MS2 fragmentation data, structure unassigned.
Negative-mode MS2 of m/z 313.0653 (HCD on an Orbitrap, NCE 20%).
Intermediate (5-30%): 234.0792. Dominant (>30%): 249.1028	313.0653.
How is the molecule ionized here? [M-H]-. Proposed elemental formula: C16H14N2O3S. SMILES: COc1ccc2cc(S(=O)(=O)Nc3ccccn3)ccc2c1.
